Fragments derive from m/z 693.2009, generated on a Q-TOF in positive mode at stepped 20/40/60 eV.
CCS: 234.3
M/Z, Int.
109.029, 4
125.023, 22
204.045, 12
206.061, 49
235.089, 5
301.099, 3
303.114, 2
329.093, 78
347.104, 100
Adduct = [2M+H]+
Formula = C17H15FN2O5
Fragments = 329.093 C17H14FN2O4+; 206.061 C11H9FNO2+; 125.023 C6H5O3+
Smiles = c1cc(F)c(C(=O)NCc2ccc(C(=O)O)o2)cc1N1CCCC1=O
